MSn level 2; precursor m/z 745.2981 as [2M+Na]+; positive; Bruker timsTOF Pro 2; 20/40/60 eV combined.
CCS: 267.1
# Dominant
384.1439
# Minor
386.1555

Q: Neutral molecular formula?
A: C20H19N5O2
